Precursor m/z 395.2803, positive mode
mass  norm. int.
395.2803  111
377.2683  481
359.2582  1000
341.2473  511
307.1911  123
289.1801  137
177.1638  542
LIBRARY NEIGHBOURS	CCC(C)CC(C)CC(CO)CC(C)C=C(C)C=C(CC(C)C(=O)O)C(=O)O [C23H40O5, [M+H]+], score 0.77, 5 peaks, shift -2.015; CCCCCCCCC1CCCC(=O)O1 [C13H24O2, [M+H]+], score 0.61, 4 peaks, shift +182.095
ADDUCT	[M+H-H2O]+
FORMULA	C23H40O6
PRECURSOR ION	C23H39O5+
FRAGMENTS	377.2683 C23H37O4+, 359.2582 C23H35O3+, 341.2473 C23H33O2+, 307.1911 C18H27O4+, 289.1801 C18H25O3+, 177.1638 C13H21+
SMILES	CC(=CC(C)CC(CO)CC(C)CC(C)C(C)O)C=C(CC(C)C(=O)O)C(=O)O
INSTRUMENT	Orbitrap ID-X
COLLISION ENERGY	NCE 15%
